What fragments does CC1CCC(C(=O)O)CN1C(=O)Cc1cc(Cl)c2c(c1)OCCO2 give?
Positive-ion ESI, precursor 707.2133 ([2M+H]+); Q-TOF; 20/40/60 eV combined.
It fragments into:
{"ions": {"126.092": [4, "C7H12NO+"], "144.103": [23, "C7H14NO2+"], "156.139": 4, "183.022": [6, "C9H8ClO2+"], "354.110": [100, "C17H21ClNO5+"]}}
